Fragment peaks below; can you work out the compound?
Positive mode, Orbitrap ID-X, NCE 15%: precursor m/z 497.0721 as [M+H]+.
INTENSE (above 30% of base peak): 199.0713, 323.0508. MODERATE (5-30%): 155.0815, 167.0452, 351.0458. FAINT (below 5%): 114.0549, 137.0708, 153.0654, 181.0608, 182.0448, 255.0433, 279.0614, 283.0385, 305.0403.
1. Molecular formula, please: C15H18F2N6O7S2
2. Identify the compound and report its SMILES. COC1(NC(=O)CSC(F)F)C(=O)N2C(C(=O)O)=C(CSc3nnnn3CCO)COC21
3. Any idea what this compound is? Flomoxef
